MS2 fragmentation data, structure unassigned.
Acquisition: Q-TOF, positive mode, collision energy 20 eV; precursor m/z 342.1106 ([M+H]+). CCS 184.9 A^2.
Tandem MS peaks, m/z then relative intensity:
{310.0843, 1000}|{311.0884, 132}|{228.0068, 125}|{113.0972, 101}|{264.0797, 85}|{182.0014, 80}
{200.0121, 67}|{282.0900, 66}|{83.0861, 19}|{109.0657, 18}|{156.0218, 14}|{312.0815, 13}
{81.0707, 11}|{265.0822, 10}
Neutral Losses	CH4O (methanol) to 310.0843, C2H4O2 (acetic acid) to 282.0900
Formula	C16H20ClNO5
Groups	carboxylic acid, amide, methoxy, benzene ring, aryl chloride
Smiles	COC1(C(=O)Nc2ccc(OCC(=O)O)c(Cl)c2)CCCCC1
Name	2-[2-chloro-4-(1-methoxycyclohexaneamido)phenoxy]acetic acid
